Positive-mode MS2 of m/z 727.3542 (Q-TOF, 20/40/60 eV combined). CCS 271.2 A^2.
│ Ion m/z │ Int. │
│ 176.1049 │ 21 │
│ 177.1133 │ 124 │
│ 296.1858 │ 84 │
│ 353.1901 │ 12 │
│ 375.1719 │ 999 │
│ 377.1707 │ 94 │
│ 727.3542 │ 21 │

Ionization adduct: [2M+Na]+. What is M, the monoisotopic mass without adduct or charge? 352.1821. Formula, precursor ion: C36H56N4NaO6S2+. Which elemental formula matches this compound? C18H28N2O3S. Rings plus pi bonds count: 6. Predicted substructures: amide; aniline nitrogen; sulfonamide; benzene ring. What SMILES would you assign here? Cc1ccccc1N(CC(=O)N(C)C1CCCCCC1)S(C)(=O)=O.
